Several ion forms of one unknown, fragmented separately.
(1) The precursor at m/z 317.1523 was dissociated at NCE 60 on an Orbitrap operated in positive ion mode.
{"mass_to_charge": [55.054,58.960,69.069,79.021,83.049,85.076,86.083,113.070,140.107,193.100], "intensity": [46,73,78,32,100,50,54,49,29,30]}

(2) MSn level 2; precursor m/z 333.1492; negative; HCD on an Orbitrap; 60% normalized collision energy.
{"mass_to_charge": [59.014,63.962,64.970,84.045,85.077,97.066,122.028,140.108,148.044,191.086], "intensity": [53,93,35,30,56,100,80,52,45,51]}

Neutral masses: 334.1556 from 317.1523 as [M+H-H2O]+, 334.1565 from 333.1492 as [M-H]-.
Predicted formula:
C14H26N2O5S
Dominant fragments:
from the [M-H]- precursor, 122.028 C3H8NO2S-; 97.066 C6H9O-; 85.077 C4H9N2-; 63.962 O2S-; 59.014 C2H3O2-
What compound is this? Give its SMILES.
CCCS(=O)(=O)N1CCN(C(=O)CC(C)(C)CC(=O)O)CC1
